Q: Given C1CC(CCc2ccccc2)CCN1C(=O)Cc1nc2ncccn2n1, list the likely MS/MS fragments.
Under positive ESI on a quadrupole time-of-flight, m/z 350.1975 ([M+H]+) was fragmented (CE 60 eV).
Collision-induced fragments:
# MZ  rel_int
79.029  0.54
91.054  0.38
106.040  0.18
117.071  0.11
131.086  0.05
133.051  1.00
161.047  0.05
190.159  0.14
Collision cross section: 193.8
